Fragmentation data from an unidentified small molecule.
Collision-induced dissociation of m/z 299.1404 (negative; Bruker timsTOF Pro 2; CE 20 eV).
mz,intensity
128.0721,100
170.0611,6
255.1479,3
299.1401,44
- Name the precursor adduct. [M-H]-
- Neutral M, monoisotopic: 300.1474
- Annotated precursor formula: C17H19N2O3-
- Fragmentation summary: 170.0611 C11H8NO-, 128.0721 C6H10NO2-
- Which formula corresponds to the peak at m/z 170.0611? C11H8NO-
- Which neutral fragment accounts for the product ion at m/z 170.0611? C6H11NO2
- What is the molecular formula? C17H20N2O3
- Ring/double-bond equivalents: 9
- Which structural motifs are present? carboxylic acid, amide, benzene ring, indole, piperidine
- Structure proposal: O=C(O)C1CCCCN1C(=O)CCc1ccc2[nH]ccc2c1
- So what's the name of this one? (2R)-1-[3-(1H-indol-5-yl)propanoyl]piperidine-2-carboxylic acid
